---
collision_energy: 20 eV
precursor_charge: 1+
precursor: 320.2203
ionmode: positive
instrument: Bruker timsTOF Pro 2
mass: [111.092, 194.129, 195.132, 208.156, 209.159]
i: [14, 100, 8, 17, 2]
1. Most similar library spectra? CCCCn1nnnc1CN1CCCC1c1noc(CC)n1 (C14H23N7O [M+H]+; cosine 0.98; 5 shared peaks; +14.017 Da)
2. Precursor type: [M+H]+
3. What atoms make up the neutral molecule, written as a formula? C15H25N7O
4. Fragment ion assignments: 208.156 C10H18N5+; 194.129 C10H16N3O+; 111.092 C6H11N2+
5. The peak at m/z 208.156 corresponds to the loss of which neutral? C5H8N2O
6. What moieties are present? tertiary amine, pyrrolidine
7. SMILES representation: CCCCn1nnnc1CN1CCCC1c1noc(C(C)C)n1
